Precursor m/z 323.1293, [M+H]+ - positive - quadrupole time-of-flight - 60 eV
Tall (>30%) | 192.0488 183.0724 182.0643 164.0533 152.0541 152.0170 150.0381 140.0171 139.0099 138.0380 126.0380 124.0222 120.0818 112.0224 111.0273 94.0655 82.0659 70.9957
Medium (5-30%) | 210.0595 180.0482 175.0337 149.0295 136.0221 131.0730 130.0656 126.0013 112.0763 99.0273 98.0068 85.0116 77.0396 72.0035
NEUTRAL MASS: 322.1212
PRECURSOR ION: C13H19N6O2S+
FRAGMENTS: 192.0488 C10H10NOS+, 164.0533 C9H10NS+, 152.0541 C8H10NS+, 152.0170 C7H6NOS+, 150.0381 C8H8NS+, 140.0171 C6H6NOS+, 124.0222 C6H6NS+, 112.0224 C5H6NS+
FORMULA: C13H18N6O2S
RDBE: 8
GROUPS: amide, thiazole
SMILES: Cc1nc(C2CCCOC2)sc1C(=O)NCc1nnnn1C
